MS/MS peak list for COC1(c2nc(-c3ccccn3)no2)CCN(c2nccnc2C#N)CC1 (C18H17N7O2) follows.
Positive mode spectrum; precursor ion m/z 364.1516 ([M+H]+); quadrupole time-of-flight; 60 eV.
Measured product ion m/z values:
{"mass": [78.0350, 79.0302, 106.0413, 131.0612, 133.0517, 158.0723, 184.0758, 185.0824], "I": [16, 19, 10, 7, 100, 8, 20, 16]}
Ion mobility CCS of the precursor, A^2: 179.8
